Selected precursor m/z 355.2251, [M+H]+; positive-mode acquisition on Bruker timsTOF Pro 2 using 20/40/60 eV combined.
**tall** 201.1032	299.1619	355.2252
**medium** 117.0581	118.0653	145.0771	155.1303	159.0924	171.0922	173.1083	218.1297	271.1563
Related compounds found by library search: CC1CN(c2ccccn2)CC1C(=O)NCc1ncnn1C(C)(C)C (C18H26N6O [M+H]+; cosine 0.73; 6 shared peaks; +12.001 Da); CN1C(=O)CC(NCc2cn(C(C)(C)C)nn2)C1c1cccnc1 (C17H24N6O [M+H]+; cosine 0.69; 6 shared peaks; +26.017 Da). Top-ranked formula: C19H26N6O. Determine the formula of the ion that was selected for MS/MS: C19H27N6O+. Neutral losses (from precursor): C4H8 (butene) to 299.1619. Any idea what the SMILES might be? CC(C)(C)n1cc(CNC2CC(=O)N(C3CC3)C2c2cccnc2)nn1.
